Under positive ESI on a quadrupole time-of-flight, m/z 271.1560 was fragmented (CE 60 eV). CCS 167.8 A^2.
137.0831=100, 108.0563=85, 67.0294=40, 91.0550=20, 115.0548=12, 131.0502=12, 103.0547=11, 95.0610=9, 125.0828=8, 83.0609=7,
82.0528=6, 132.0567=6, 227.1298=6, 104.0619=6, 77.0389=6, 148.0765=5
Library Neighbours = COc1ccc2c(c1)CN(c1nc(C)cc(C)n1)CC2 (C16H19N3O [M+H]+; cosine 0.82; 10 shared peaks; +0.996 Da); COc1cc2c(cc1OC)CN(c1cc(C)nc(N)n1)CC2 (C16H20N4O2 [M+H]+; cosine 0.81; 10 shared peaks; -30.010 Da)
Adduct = [M+H]+
Formula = C15H18N4O
Fragments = 137.0831 C6H9N4+; 131.0502 C9H7O+; 115.0548 C9H7+; 108.0563 C5H6N3+; 91.0550 C7H7+
Diagnostic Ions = 91.0550 = benzyl/tropylium, 77.0389 = phenyl
Rdbe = 9
Smiles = c1cc(OC)cc2c1CCN(c1cc(C)nc(N)n1)C2
